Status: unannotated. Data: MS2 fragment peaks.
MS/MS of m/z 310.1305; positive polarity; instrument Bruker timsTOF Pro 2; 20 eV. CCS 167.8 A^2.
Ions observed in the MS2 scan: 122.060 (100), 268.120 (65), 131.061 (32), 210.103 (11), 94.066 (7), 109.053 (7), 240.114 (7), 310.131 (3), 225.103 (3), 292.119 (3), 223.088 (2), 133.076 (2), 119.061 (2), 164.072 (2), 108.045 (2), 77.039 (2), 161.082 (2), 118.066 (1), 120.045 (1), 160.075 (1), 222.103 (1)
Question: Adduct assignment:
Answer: [M+H]+
Question: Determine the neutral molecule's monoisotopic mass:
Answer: 309.1226
Question: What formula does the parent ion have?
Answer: C16H16N5O2+
Question: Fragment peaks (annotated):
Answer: 268.120 C14H14N5O+; 122.060 C7H8NO+; 94.066 C6H8N+
Question: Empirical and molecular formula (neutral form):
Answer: C16H15N5O2
Question: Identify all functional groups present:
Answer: amide; benzene ring
Question: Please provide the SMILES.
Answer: CC(=O)Nc1ccccc1OCc1nnnn1-c1ccccc1
